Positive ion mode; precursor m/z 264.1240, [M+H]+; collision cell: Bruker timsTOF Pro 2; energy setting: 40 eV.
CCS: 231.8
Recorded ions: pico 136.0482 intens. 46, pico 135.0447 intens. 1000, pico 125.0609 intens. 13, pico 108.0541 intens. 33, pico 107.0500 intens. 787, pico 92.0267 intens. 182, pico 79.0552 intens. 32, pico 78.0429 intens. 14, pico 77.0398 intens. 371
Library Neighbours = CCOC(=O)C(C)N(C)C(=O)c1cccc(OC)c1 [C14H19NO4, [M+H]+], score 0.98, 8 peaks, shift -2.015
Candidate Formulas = C11H18FNO5 (-0.7 ppm), C7H17N7O2S (+1.1 ppm), C14H17NO4 (+3.7 ppm), C12H22FNS2 (-4.0 ppm), C12H19F2NOS (+4.5 ppm); 15 CHNOPSFCl formulas within 10 ppm
Formula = C14H17NO4
Rdbe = 7
Smiles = COc1cccc(C(=O)N2CCC(C)(C(=O)O)C2)c1
Name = 1-(3-methoxybenzoyl)-3-methylpyrrolidine-3-carboxylic acid
